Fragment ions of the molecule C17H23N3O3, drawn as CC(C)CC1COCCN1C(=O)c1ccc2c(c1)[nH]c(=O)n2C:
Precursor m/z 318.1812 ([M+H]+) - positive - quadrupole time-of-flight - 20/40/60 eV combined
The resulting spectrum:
92.050 6%, 119.061 17%, 147.056 35%, 175.051 100%, 318.182 41%
CCS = 179.5
